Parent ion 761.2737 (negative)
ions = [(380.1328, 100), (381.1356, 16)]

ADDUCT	[2M-H]-
FORMULA	C20H17F2N5O
PRECURSOR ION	C40H33F4N10O2-
FRAGMENTS	380.1328 C20H16F2N5O-
RDBE	14
INSTRUMENT	Bruker timsTOF Pro 2
COLLISION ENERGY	stepped 20/40/60 eV
CCS	266.3
